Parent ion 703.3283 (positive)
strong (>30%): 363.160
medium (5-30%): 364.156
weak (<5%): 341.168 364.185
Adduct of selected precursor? [2M+Na]+
Formula: C19H21FN4O
Which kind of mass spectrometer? Bruker timsTOF Pro 2
Collision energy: 40 eV
Collision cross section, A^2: 257.4
